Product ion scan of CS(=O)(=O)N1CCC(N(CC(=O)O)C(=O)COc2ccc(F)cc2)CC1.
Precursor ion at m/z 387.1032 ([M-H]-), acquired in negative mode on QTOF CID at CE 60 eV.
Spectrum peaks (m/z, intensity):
peak_mz: [78.9855, 91.0185, 93.9960, 95.0299, 111.0248, 124.0565, 137.0405, 151.0201]
rel_int: [3, 8, 2, 6, 100, 5, 4, 4]
Collision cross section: 185.2
